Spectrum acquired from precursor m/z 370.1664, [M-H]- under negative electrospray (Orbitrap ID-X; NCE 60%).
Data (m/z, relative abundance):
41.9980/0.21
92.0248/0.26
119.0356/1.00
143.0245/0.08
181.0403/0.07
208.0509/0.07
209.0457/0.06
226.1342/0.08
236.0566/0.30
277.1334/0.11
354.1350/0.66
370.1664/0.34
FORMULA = C22H21N5O
SMILES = C(C)(C)(C)c1ccc(C(=O)Nc2cccc(-c3ccc4nncn4n3)c2)cc1
